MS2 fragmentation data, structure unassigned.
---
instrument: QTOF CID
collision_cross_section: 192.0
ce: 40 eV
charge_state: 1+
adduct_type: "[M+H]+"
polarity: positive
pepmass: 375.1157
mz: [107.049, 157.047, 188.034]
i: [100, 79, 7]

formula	C19H16F2N2O4
smiles	CN(Cc1ccc(OC(F)F)cc1)C(=O)c1ccc2c(c1)C(=O)N(C)C2=O
